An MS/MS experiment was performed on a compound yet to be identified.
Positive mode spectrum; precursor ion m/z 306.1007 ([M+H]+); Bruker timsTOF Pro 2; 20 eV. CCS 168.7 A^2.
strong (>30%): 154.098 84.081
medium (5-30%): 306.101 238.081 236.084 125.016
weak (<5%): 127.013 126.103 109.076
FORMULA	C15H16ClN3O2
SMILES	O=C(Cc1cccc(Cl)c1)N1CCCCC1c1ncon1
